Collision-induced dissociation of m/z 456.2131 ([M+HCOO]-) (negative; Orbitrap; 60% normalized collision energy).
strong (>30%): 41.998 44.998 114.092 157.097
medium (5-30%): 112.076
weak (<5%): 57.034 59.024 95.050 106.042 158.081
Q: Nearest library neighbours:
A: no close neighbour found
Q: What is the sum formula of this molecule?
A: C23H29N3O4
Q: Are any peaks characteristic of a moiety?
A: 41.998 = cyanate
Q: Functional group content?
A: methoxy; urea; carbamate; benzene ring
Q: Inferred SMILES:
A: COc1ccc(CCNC(=O)NC2CCCC(OC(=O)Nc3ccccc3)C2)cc1
